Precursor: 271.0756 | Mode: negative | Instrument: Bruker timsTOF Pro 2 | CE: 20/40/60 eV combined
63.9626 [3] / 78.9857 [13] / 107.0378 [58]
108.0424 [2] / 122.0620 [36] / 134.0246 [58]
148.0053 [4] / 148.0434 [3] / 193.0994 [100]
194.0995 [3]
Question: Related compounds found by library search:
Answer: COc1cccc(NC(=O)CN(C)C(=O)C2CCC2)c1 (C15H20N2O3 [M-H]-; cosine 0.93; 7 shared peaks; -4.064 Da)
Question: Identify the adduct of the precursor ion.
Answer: [M-H]-
Question: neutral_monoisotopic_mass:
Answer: 272.0831
Question: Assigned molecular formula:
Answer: C11H16N2O4S
Question: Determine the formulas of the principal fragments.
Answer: 193.0994 C10H13N2O2-; 134.0246 C7H4NO2-; 107.0378 C6H5NO-
Question: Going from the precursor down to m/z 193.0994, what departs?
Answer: CH2O2S
Question: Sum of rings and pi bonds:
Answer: 5
Question: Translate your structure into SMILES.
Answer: COc1cccc(NC(=O)CN(C)S(C)(=O)=O)c1
